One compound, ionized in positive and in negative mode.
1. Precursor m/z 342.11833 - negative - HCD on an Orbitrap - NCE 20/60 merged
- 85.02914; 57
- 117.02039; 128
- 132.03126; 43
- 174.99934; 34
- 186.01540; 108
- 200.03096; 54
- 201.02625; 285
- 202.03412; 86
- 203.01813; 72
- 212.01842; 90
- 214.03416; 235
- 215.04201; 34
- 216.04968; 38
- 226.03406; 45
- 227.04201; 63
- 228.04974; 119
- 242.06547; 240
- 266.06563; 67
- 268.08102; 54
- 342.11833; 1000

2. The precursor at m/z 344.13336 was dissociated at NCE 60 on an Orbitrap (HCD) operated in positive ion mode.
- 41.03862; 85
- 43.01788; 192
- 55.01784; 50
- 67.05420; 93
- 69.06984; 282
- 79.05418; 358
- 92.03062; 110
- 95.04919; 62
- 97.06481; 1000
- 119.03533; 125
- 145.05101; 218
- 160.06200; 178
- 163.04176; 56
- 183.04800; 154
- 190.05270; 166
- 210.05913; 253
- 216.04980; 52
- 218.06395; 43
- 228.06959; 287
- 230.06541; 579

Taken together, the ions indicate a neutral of 343.1256 from 342.11833 as [M-H]-, 343.1261 from 344.13336 as [M+H]+.
{"formula": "C14H16F3N5O2", "fragments": "from the [M+H]+ precursor, 230.06541 C8H7F3N5+; 228.06959 C8H8F2N5O+; 97.06481 C6H9O+; 79.05418 C6H7+; 69.06984 C5H9+", "smiles": "FC(F)(F)c1nc(N2CCOC3(CCCOC3)C2)c2[nH]cnc2n1"}
